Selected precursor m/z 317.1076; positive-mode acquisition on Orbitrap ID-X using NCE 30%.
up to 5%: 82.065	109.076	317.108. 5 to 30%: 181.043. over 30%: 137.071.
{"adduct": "[M+H]+", "formula": "C15H16N4O2S", "smiles": "COc1ncc(Cn2cnc3sc(C)c(C)c3c2=O)c(C)n1"}
